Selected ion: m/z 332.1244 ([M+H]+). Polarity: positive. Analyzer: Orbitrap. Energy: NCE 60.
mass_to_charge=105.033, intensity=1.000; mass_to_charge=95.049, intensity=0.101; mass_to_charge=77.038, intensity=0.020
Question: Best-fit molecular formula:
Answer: C16H17N3O5
Question: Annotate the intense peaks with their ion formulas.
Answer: 105.033 C7H5O+
Question: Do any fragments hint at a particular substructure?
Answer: 105.033 = benzoyl; 77.038 = phenyl
Question: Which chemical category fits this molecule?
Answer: Pyrimidine nucleosides / Pyrimidine 2-deoxyribonucleosides
Question: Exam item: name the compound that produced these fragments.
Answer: N4-Benzoyl-2'-deoxycytidine
Question: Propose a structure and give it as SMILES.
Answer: O=C(Nc1ccn(C2CC(O)C(CO)O2)c(=O)n1)c1ccccc1
